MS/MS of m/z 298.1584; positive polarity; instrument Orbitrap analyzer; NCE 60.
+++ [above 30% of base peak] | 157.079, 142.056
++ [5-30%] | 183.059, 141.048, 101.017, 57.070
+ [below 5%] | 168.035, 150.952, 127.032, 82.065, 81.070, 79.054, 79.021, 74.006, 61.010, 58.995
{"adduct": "[M+H]+", "fragments": "183.059 C8H11N2OS+, 157.079 C7H13N2S+, 142.056 C6H10N2S+, 141.048 C6H9N2S+, 101.017 C3H5N2S+, 81.070 C6H9+, 57.070 C4H9+", "formula": "C14H23N3O2S", "groups": "alcohol, urea, thiazole", "smiles": "CC(C)(C)c1cnc(NC(=O)NC2CC(O)C2(C)C)s1"}
